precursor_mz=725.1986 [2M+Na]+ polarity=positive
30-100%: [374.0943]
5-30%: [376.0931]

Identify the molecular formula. C19H17N3O2S
MS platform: Bruker timsTOF Pro 2
Which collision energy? stepped 20/40/60 eV
CCS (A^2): 254.3
